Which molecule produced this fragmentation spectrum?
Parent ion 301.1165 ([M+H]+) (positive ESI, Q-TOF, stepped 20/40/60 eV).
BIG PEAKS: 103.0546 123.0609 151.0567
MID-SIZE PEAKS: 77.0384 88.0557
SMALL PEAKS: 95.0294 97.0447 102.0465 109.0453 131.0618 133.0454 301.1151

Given [M+H]+, one obtains M = 301.1165 - 1.0073 = 300.1092 Da.
Taking C14H15F3N2O2 from the 43 candidates at 10 ppm (+2.2 ppm error, RDBE 7).
Going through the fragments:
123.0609 C8H8F+, loss of C6H8F2N2O2
103.0546 C8H7+, loss of C6H9F3N2O2
88.0557 C4H7FN+, loss of C10H9F2NO2
77.0384 C6H5+, loss of C8H11F3N2O2; phenyl
The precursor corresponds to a C14H15F3N2O2 species with structure O=C(NC1CC(F)(F)C1)NC1CCOc2ccc(F)cc21.
